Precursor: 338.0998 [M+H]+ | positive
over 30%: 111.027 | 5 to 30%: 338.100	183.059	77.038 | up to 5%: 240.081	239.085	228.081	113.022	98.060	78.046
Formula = C15H19N3O2S2
Fragments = 183.059 C8H11N2OS+; 111.027 C6H7S+
Smiles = n1ccsc1C1CN(CC(=O)NCc2ccc(C)s2)CCO1
Instrument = Bruker timsTOF Pro 2
Collision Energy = 20/40/60 eV combined
Ccs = 179.7
